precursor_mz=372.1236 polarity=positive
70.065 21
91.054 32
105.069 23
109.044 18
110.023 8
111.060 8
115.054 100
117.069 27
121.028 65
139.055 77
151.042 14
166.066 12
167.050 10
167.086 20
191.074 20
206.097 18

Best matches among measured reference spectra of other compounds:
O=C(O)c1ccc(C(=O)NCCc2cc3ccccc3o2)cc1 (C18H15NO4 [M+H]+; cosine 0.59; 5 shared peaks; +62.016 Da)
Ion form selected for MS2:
[M+H]+
Exact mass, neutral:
371.1169
Based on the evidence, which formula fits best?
C20H18FNO5
Composition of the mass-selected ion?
C20H19FNO5+
Peak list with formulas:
139.055 C8H8FO+, 121.028 C7H5O2+, 117.069 C9H9+, 115.054 C9H7+, 109.044 C7H6F+, 105.069 C8H9+, 91.054 C7H7+, 70.065 C4H8N+
Structure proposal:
CCC1Oc2ccccc2C(=O)N(CC(=O)c2cc(F)ccc2OC)C1=O
MS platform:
Orbitrap ID-X
Energy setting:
NCE 60%
